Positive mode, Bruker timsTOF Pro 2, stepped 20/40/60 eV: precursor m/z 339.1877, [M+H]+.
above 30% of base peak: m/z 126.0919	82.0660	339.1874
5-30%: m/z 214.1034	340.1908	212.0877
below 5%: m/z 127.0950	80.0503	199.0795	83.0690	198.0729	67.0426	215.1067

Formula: C21H23FN2O
Smiles: O=C(CCC1CCNC1)N1CCc2cc(-c3cccc(F)c3)ccc21
Name: 1-[5-(3-fluorophenyl)-2,3-dihydro-1H-indol-1-yl]-3-(pyrrolidin-3-yl)propan-1-one
